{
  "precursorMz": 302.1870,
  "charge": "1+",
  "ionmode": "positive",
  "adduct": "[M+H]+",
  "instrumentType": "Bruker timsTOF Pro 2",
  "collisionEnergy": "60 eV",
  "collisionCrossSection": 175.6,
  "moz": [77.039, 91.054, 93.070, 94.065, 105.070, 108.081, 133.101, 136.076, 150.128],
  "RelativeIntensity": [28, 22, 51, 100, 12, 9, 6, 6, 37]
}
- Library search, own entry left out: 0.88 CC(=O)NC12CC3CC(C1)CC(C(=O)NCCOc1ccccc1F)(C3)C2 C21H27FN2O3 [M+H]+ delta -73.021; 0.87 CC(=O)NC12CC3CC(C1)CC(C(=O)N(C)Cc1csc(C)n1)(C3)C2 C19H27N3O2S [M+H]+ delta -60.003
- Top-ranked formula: C17H23N3O2
- MS2 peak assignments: 150.128 C10H16N+; 136.076 C8H10NO+; 108.081 C7H10N+
- Groups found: amide
- Deduced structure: CC(=O)NC12CC3CC(C1)CC(c1nc(C4CC4)no1)(C3)C2
